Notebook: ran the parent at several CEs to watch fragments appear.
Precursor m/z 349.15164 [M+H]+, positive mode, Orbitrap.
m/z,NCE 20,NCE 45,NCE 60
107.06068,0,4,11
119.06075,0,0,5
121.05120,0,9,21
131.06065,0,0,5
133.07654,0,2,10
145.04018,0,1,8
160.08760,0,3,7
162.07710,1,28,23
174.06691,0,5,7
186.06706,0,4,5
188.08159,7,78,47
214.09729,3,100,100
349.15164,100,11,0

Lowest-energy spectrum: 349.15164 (C17H17N8O+) on top. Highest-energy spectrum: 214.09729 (C12H12N3O+) on top.
1. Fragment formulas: 214.09729 C12H12N3O+; 188.08159 C10H10N3O+; 162.07710 C7H8N5+; 121.05120 C5H5N4+
2. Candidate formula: C17H16N8O
3. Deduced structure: n1c(N2CCN(c3ccc(-c4ccco4)nn3)CC2)ccc2nncn12
